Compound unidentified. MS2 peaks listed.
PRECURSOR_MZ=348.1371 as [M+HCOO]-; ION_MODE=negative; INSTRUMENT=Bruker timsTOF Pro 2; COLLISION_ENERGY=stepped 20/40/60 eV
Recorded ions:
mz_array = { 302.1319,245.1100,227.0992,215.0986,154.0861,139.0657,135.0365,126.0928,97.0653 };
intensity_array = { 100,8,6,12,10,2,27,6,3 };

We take [M+HCOO]-, so the intact neutral weighs 348.1371 - 44.9982 = 303.1389 Da.
28 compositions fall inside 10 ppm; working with C16H18FN3O2 (+2.0 ppm; RDBE 9).
Can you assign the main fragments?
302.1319 C16H17FN3O2-, loss of formic acid from the adduct (CH2O2)
245.1100 C14H14FN2O-, loss of C3H5NO3
227.0992 C14H12FN2-, loss of C3H7NO4
215.0986 C13H12FN2-, loss of C4H7NO4
154.0861 C8H12NO2-, loss of C9H7FN2O2
135.0365 C7H4FN2-, loss of C10H15NO4
126.0928 C7H12NO-, loss of C10H7FN2O3
On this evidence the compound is (3aR,7aR)-2-(2-cyano-3-fluorophenyl)-N-methyl-octahydropyrano[3,4-c]pyrrole-7a-carboxamide (C16H18FN3O2), SMILES CNC(=O)C12CCOCC1CN(c1cccc(F)c1C#N)C2.
This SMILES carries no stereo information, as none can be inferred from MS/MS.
